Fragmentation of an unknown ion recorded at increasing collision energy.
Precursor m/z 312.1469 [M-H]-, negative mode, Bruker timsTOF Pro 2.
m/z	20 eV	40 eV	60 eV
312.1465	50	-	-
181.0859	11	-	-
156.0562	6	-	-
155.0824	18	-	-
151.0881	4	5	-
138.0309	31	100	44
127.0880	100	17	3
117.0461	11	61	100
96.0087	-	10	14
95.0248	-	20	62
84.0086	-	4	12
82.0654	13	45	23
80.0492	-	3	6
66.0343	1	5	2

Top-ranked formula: C16H19N5O2. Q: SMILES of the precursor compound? CC(C)CC(C(N)=O)c1nc(Cn2cnc3ccccc32)no1.
